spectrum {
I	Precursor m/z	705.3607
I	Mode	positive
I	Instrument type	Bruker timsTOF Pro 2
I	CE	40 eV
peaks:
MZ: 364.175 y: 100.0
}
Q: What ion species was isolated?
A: [2M+Na]+
Q: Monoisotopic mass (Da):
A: 341.1852
Q: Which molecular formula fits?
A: C18H23N5O2
Q: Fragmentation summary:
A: 364.175 C18H23N5NaO2+
